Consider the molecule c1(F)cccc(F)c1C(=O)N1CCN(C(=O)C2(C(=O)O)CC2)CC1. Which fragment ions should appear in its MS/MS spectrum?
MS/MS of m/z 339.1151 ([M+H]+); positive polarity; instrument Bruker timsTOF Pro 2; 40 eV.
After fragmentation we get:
Product m/z	INTENSITY	assignment
141.015	999	C7H3F2O+
113.024	114
95.014	108
184.058	94	C9H8F2NO+
227.100	59	C11H13F2N2O+
97.030	39
210.074	39	C11H10F2NO+
